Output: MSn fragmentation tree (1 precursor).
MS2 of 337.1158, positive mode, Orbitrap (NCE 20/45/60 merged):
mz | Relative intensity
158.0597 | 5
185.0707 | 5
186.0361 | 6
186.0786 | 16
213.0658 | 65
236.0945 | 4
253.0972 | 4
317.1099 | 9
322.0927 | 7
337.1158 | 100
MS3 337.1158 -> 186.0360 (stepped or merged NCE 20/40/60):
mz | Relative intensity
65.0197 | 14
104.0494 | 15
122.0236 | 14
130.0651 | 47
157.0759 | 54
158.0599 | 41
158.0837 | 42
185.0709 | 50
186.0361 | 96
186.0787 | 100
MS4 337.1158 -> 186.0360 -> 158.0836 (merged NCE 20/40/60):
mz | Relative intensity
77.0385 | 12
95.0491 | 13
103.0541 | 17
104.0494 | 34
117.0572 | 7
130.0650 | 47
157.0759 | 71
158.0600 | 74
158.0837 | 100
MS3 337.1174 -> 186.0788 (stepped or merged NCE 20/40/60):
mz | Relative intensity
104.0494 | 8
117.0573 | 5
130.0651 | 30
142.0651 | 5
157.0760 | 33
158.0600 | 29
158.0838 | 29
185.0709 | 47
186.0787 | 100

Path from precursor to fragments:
C17H16F3N2O2+ -(C6H6F3O)-> C11H10N2O+
Adduct: [M+H]+
Formula: C17H15F3N2O2
Smiles: COc1ccc(-c2cccnc2)cc1NC(=O)C1(C(F)(F)F)CC1
